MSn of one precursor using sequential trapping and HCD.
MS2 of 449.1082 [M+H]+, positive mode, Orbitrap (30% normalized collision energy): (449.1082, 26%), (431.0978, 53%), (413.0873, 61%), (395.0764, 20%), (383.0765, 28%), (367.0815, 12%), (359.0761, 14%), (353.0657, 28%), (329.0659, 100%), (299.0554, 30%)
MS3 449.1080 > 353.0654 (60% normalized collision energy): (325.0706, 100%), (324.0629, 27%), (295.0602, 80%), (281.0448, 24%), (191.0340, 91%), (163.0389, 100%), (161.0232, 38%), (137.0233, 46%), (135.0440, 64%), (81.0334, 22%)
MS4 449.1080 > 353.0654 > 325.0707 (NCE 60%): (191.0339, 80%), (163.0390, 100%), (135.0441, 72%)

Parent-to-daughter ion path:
C21H21O11+ -(C2H8O4)-> C19H13O7+ -(CO)-> C18H13O6+
What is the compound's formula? C21H20O11
Class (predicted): Flavonoid glycosides
Biosynthetic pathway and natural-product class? Shikimates and Phenylpropanoids; Flavonoids
Tentative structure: C1(O)C(CO)OC(c2c(O)cc(O)c3c(=O)cc(-c4ccc(O)c(O)c4)oc23)C(O)C1O
Chemical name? Orientin
Taxa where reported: Passiflora incarnata, Vitex polygama and 91 more
